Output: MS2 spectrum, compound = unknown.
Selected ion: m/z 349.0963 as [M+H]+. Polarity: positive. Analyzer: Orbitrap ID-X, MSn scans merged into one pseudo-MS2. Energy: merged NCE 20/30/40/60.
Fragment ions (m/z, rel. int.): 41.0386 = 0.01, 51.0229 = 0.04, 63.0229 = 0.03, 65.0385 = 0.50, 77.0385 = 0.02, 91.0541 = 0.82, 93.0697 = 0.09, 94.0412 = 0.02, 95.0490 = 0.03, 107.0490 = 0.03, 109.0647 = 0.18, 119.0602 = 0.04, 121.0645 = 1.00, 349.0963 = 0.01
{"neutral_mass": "348.0892", "fragments": "121.0645 C8H9O+, 109.0647 C7H9O+, 107.0490 C7H7O+, 95.0490 C6H7O+, 93.0697 C7H9+, 91.0541 C7H7+, 65.0385 C5H5+", "diagnostic_ions": "91.0541 = benzyl/tropylium", "formula": "C15H16N4O4S", "smiles": "COc1ccccc1Cn1cnc2c(c(S(C)(=O)=O)nn2C)c1=O"}
